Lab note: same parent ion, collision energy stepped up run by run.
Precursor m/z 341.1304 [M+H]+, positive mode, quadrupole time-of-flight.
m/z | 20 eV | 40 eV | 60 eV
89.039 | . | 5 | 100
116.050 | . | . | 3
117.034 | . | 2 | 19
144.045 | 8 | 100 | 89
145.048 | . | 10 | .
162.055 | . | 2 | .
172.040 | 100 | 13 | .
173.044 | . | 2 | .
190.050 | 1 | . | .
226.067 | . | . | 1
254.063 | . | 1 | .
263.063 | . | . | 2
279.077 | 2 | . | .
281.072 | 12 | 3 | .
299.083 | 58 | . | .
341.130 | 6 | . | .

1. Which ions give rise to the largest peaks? 299.083 C16H12FN2O3+, 281.072 C16H10FN2O2+, 144.045 C9H6NO+, 117.034 C8H5O+
2. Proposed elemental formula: C19H17FN2O3
3. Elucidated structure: CC(C)Oc1ccc(F)cc1NC(=O)c1cc2ccccc2c(=O)[nH]1
